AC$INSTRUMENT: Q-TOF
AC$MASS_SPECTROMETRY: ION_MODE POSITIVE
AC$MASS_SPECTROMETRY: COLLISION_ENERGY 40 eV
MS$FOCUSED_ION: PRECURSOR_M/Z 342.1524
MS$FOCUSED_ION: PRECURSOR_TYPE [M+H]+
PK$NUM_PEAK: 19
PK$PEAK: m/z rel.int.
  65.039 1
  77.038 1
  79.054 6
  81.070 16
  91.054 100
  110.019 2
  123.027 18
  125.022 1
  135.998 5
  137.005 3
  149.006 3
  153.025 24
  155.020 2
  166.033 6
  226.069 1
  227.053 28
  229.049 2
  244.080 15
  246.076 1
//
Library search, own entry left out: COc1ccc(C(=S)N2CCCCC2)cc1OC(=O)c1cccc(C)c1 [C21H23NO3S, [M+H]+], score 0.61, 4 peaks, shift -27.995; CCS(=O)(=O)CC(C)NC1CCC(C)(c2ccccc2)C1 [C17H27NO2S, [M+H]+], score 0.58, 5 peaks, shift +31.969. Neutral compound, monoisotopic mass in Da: 341.1449. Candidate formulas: C12H25ClFN5OS (-0.3 ppm), C14H22F3NO5 (+0.3 ppm), C20H23NO2S (+0.5 ppm), C13H23N7S2 (-1.5 ppm), C17H25Cl2N3 (+7.5 ppm); 47 CHNOPSFCl formulas within 10 ppm. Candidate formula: C20H23NO2S. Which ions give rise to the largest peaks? 227.053 C14H11OS+, 153.025 C7H7NOS+, 123.027 C7H7S+, 91.054 C7H7+, 81.070 C6H9+. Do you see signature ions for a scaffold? 91.054 = benzyl/tropylium. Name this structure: 4-(benzylsulfanyl)-N-(4-hydroxycyclohexyl)benzamide. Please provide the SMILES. c1(C(=O)NC2CCC(O)CC2)ccc(SCc2ccccc2)cc1.
